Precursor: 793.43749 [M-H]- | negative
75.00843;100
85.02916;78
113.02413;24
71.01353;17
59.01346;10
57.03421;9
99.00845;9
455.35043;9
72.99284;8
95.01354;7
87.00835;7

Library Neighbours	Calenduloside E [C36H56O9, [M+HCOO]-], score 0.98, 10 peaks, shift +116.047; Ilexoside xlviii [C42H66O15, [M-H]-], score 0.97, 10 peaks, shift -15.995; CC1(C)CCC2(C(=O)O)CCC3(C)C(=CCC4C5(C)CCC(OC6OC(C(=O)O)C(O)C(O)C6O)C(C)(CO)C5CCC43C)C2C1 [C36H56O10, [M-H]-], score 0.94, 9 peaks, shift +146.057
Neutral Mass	794.4453
Formula	C42H66O14
Precursor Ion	C42H65O14-
Fragments	113.02413 C5H5O3-, 99.00845 C4H3O3-, 85.02916 C4H5O2-, 75.00843 C2H3O3-, 72.99284 C2HO3-, 71.01353 C3H3O2-, 59.01346 C2H3O2-, 57.03421 C3H5O-
Class	Lipids and lipid-like molecules > Prenol lipids > Terpene glycosides
Np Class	Terpenoids / Triterpenoids / Oleanane triterpenoids
Smiles	C1(O)C(O)C(CO)OC(OC(=O)C23CCC(C)(C)CC2C2=CCC4C5(C)CCC(OC6OC(C(=O)O)C(O)C(O)C6O)C(C)(C)C5CCC4(C)C2(C)CC3)C1O
Name	Wedelin
Instrument	Orbitrap ID-X
Collision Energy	60% (normalized)
